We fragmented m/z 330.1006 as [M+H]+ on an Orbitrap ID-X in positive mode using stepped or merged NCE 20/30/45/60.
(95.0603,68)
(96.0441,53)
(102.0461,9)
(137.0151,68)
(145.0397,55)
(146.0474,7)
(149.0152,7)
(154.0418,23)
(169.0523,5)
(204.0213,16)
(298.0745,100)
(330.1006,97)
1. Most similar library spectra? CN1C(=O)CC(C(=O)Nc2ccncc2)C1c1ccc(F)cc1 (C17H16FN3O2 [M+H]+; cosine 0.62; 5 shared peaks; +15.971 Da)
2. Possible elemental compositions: C17H16ClN3O2 (+0.7 ppm), C14H20Cl2F3N (+2.5 ppm), C9H20ClN5O4S (+2.6 ppm); 29 CHNOPSFCl formulas within 5 ppm
3. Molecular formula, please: C17H16ClN3O2
4. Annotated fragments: 298.0745 C16H13ClN3O+; 154.0418 C8H9ClN+; 149.0152 C9H6Cl+; 145.0397 C8H5N2O+; 137.0151 C8H6Cl+; 102.0461 C8H6+
5. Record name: 2-{[2-(2-chlorophenyl)-2-methoxyethyl]amino}-4H-pyrido[1,2-a]pyrimidin-4-one
6. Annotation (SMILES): COC(CNc1cc(=O)n2ccccc2n1)c1ccccc1Cl
